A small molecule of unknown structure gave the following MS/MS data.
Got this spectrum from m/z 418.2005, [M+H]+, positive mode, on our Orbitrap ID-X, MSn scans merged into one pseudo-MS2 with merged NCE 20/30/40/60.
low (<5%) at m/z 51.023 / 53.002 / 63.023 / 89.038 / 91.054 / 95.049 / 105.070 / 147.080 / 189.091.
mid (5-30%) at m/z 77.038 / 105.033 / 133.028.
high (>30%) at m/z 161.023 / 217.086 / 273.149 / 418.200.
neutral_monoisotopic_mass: 417.1940
Precursor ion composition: C26H28NO4+
Key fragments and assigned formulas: 273.149 C17H21O3+; 217.086 C13H13O3+; 77.038 C6H5+
Identify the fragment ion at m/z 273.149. C17H21O3+
m/z 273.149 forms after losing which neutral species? C9H7NO
Which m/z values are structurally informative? 77.038 = phenyl
Identify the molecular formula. C26H27NO4
Rings/DBs: 14
Which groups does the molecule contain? ketone, benzene ring, pyridine
2D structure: CC1(C)CC(=O)C2=C(C1)OC1=C(C(=O)CC(C)(C)C1)C2c1cc2ccccc2[nH]c1=O
Identify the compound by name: 3,3,6,6-tetramethyl-9-(2-oxo-1,2-dihydro-3-quinolinyl)-3,4,5,6,7,9-hexahydro-1H-xanthene-1,8(2H)-dione
